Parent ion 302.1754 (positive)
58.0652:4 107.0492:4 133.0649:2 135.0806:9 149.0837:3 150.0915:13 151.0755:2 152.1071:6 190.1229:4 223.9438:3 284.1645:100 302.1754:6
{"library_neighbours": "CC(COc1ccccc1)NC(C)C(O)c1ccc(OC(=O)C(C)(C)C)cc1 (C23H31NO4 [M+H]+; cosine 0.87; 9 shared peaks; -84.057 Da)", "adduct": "[M+H]+", "formula": "C18H23NO3", "precursor_ion": "C18H24NO3+", "fragments": "284.1645 C18H22NO2+; 150.0915 C9H12NO+; 135.0806 C9H11O+", "neutral_losses": "H2O (water) to 284.1645", "name": "isoxsuprine", "smiles": "CC(COc1ccccc1)NC(C)C(O)c1ccc(O)cc1", "instrument": "Orbitrap ID-X", "collision_energy": "20% (normalized)"}
